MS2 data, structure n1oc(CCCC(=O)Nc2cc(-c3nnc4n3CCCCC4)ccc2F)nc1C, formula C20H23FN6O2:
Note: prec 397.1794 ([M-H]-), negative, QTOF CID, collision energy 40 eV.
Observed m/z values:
- >30%: 245.121 / 267.125
- 5-30%: 97.041
- <5%: 157.040 / 190.064 / 322.117
CCS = 204.2
